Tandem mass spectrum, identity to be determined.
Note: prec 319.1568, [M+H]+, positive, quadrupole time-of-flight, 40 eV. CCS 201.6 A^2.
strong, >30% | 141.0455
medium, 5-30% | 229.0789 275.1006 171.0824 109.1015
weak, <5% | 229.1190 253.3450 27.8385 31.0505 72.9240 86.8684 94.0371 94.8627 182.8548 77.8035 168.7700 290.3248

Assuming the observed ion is [M+H]+, M is 319.1568 - 1.0073 = 318.1495 Da.
Taking C16H19FN4O2 from the 38 candidates at 10 ppm (+1.0 ppm error, RDBE 9).
Consistent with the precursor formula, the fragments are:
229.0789 C13H10FN2O+, loss of C3H10N2O
141.0455 C6H6FN2O+, loss of C10H14N2O
Fragmentation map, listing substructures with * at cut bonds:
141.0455 *C(=O)c1cnn(CCF)c1
The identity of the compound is CCNC(=O)c1ccc(C)c(NC(=O)c2cnn(CCF)c2)c1, formula C16H19FN4O2.
